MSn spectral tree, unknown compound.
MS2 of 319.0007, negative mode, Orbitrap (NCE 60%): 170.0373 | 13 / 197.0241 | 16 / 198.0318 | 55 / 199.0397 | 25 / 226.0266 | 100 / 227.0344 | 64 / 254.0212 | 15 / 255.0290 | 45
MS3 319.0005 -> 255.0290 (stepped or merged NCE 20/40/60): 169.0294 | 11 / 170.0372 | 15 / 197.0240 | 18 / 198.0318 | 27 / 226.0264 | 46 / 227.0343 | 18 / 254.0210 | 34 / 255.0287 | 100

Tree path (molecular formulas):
C15H8ClO6- -(CHClO)-> C14H7O5-
1. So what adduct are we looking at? [M-H]-
2. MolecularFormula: C15H9ClO6
3. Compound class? Anthracenes / Anthraquinones
4. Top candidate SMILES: O=C1c2cc(CO)cc(O)c2C(=O)c2c1cc(O)c(Cl)c2O
5. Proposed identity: 2-Chloro-1,3,8-trihydroxy-6-(hydroxymethyl)anthraquinone
